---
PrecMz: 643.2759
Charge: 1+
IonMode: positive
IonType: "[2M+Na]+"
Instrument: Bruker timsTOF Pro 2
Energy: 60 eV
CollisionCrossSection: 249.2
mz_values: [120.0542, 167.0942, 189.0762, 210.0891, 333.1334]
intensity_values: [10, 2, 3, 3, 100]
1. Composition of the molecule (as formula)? C17H18N4O2
2. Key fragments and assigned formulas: 210.0891 C12H13NNaO+; 120.0542 C4H7N3Na+
3. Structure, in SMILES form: c1(OCCNC(=O)Nc2ccn(C)n2)ccc2ccccc2c1
4. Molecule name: 3-(1-methyl-1H-pyrazol-3-yl)-1-[2-(naphthalen-2-yloxy)ethyl]urea
